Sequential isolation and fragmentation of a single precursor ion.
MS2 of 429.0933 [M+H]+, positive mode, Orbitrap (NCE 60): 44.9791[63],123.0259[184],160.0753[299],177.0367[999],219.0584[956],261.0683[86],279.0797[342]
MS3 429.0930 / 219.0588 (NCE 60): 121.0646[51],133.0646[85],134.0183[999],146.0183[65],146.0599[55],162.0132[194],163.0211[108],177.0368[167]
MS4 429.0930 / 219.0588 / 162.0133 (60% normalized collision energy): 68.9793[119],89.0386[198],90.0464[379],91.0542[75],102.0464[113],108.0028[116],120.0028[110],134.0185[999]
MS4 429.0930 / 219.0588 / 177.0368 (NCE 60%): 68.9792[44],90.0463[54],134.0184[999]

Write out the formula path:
C21H21N2O4S2+, minus C10H10O3S gives C11H11N2OS+, minus CH2N2 gives C10H9OS+
formula	C21H20N2O4S2
smiles	COc1ccc(-c2nc(NC(=O)CSc3ccccc3)sc2CCC(=O)O)cc1
